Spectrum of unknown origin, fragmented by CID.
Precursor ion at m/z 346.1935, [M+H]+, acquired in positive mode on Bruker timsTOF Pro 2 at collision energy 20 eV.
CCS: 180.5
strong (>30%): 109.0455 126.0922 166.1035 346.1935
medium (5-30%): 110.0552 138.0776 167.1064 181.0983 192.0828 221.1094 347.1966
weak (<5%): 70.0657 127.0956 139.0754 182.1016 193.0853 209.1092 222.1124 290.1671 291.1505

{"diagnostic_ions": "109.0455 = fluorobenzyl", "formula": "C19H24FN3O2", "rdbe": "9", "groups": "urea; benzene ring; aryl fluoride", "name": "1-cyclopropyl-3-[(3,5-diethyl-1,2-oxazol-4-yl)methyl]-1-[(2-fluorophenyl)methyl]urea", "smiles": "c1cccc(F)c1CN(C(=O)NCc1c(CC)noc1CC)C1CC1"}
